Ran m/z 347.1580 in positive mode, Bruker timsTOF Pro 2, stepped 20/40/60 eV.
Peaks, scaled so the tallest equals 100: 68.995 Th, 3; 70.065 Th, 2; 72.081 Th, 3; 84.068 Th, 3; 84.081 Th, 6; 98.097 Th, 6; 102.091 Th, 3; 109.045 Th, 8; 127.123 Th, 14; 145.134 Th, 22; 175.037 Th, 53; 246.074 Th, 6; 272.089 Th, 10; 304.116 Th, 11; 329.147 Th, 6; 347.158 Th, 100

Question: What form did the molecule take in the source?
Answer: [M+H]+
Question: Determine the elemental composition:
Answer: C16H21F3N2O3
Question: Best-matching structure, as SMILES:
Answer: CC(O)CN1CCN(C(=O)Cc2ccc(OC(F)(F)F)cc2)CC1
